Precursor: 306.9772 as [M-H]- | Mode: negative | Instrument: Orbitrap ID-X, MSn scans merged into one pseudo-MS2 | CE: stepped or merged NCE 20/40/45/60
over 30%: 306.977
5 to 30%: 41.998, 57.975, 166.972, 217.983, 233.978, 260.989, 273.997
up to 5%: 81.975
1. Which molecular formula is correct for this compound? C13H9ClN2OS2
2. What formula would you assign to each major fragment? 260.989 C12H6ClN2OS-, 41.998 CNO-
3. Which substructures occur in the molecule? thioether; benzene ring; thiophene; pyrimidine; aryl chloride
4. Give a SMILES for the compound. CSc1nc2scc(-c3ccc(Cl)cc3)c2c(=O)[nH]1
